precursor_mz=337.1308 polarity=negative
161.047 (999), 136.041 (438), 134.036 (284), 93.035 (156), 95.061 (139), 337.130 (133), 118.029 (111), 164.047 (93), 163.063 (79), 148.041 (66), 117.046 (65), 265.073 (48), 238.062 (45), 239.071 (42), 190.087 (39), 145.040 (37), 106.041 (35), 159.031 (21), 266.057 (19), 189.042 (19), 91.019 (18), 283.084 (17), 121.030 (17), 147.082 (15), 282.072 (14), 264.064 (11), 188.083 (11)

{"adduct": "[M-H]-", "neutral_mass": "338.1379", "formula": "C18H18N4O3", "smiles": "O=C(NCc1nc(-c2ccco2)n[nH]1)c1ccccc1OCC1CC1", "instrument": "Bruker timsTOF Pro 2", "collision_energy": "40 eV", "ccs": "182.2"}
